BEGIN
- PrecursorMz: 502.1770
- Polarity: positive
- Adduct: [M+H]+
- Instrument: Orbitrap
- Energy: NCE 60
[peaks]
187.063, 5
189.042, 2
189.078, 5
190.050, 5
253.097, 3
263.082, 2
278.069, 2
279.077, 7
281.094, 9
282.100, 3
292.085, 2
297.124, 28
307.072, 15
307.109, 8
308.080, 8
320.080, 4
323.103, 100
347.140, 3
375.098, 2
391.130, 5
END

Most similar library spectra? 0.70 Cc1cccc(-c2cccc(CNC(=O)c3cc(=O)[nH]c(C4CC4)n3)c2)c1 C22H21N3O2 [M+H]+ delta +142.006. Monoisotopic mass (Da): 501.1700. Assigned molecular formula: C28H24FN3O5. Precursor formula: C28H25FN3O5+. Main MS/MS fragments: 391.130 C22H19N2O5+; 323.103 C18H15N2O4+; 307.072 C17H11N2O4+; 189.078 C11H11NO2+; 187.063 C11H9NO2+. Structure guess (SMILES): COc1cc2nccc(Oc3ccc(NC(=O)C4(C(=O)Nc5ccc(F)cc5)CC4)cc3)c2cc1OC. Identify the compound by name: Cabozantinib.
